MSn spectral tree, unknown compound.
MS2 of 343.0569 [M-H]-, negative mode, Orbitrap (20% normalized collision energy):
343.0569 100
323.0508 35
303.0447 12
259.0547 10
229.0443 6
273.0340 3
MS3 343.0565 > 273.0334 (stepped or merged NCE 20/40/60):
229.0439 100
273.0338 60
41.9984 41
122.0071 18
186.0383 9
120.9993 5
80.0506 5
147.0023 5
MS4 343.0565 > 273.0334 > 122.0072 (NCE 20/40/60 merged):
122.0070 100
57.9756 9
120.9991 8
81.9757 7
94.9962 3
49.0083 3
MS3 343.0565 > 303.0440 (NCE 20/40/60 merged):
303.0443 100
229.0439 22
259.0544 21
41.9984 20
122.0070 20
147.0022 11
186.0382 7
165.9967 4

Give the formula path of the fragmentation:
C14H13F2N2O4S- -(CH4F2O)-> C13H9N2O3S- -(C7H5NO3)-> C6H4NS-
C14H13F2N2O4S- -(F2H2)-> C14H11N2O4S-
- Neutral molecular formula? C14H14F2N2O4S
- Give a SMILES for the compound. O=C(NC1CCOCCC1(F)F)c1cc2sc(C(=O)O)cc2[nH]1
